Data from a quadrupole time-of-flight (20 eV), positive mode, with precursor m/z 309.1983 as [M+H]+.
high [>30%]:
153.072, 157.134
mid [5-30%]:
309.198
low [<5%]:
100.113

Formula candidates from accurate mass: C19H29ClO (+1.1 ppm), C17H25FN2O2 (+3.3 ppm), C17H28N2OS (-3.9 ppm), C12H28N4O3S (+9.1 ppm), C16H33ClOS (-9.9 ppm); 18 CHNOPSFCl formulas within 10 ppm. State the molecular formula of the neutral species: C17H25FN2O2. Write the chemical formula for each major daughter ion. 157.134 C8H17N2O+; 153.072 C9H10FO+; 100.113 C6H14N+. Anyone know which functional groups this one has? amide, methoxy, secondary amine, benzene ring, piperidine, aryl fluoride. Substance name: 2-{[1-(2-fluoro-6-methoxyphenyl)ethyl]amino}-1-(3-methylpiperidin-1-yl)ethan-1-one. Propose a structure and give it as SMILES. COc1cccc(F)c1C(C)NCC(=O)N1CCCC(C)C1.
